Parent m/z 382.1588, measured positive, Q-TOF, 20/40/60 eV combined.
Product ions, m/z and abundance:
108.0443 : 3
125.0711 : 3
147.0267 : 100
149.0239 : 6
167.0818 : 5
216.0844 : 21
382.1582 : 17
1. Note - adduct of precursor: [M+H]+
2. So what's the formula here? C21H23N3O2S
3. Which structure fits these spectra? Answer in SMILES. CC(=O)NCc1cc(OC2CCN(Cc3cc4ccccc4s3)C2)ccn1
